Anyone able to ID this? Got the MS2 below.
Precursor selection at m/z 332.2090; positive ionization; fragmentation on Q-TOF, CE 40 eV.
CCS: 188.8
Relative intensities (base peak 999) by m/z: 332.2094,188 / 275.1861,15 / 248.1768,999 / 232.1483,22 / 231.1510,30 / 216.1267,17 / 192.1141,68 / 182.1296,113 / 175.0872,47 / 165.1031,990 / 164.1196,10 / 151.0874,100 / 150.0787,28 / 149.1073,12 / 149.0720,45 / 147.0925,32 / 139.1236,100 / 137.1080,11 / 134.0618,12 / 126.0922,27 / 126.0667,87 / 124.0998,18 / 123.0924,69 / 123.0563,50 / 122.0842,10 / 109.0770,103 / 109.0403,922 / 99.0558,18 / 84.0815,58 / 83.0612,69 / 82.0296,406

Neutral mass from [M+H]+: 332.2090 - 1.0073 = 331.2017 Da.
10 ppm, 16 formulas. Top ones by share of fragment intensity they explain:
C14H26FN5O3 -0.7 ppm, 72%
C15H30N3O3P -2.3 ppm, 71%
C17H25N5O2 +2.7 ppm, 99%
C12H26ClN9 +5.3 ppm, 82%
C14H29N5O2S -7.5 ppm, 71%
Looks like C17H25N5O2 is the answer: fragments fit, +2.7 ppm, RDBE 8.
Subformula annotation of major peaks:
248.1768 C14H22N3O+, loss of C3H4N2O
182.1296 C9H16N3O+, loss of C8H10N2O
165.1031 C9H13N2O+, loss of C8H13N3O
151.0874 C8H11N2O+, loss of C9H15N3O
139.1236 C8H15N2+, loss of C9H11N3O2
126.0667 C5H8N3O+, loss of C12H18N2O
123.0924 C7H11N2+, loss of C10H15N3O2
109.0770 C6H9N2+, loss of C11H17N3O2
109.0403 C5H5N2O+, loss of C12H21N3O
Q: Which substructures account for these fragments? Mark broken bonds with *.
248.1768 *C1(NC(=O)c2cn(C)nc2C(C)(C)C)CCCC1
182.1296 *NC(=O)c1cn(C)nc1C(C)(C)C
165.1031 *C(=O)c1cn(C)nc1C(C)(C)C
151.0874 *C1(c2noc(C)n2)CCCC1
Our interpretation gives 3-tert-butyl-1-methyl-N-[1-(5-methyl-1,2,4-oxadiazol-3-yl)cyclopentyl]-1H-pyrazole-4-carboxamide (C17H25N5O2): Cc1nc(C2(NC(=O)c3cn(C)nc3C(C)(C)C)CCCC2)no1
